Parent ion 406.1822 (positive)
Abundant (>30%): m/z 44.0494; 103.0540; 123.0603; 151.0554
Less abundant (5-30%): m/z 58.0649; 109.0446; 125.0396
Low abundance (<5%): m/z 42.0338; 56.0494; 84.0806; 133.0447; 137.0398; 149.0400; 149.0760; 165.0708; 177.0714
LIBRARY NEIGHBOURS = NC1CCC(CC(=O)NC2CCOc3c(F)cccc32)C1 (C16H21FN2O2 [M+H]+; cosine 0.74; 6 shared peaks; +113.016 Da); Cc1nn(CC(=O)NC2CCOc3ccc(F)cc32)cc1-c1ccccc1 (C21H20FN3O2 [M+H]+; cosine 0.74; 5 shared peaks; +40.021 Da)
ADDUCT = [M+H]+
NEUTRAL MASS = 405.1752
CANDIDATE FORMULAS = C18H24FN7OS (+0.5 ppm), C22H25F2NO4 (-0.6 ppm), C23H26F3NS (+2.8 ppm), C14H33Cl2N5O2S (+4.2 ppm); 57 CHNOPSFCl formulas within 5 ppm
FORMULA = C22H25F2NO4
FRAGMENTS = 151.0554 C9H8FO+; 125.0396 C7H6FO+; 123.0603 C8H8F+; 103.0540 C8H7+; 44.0494 C2H6N+
SMILES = OC(CNCC(O)C1CCc2cc(F)ccc2O1)C1CCc2cc(F)ccc2O1
NAME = Levonebivolol
INSTRUMENT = Orbitrap ID-X
COLLISION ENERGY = 60% (normalized)
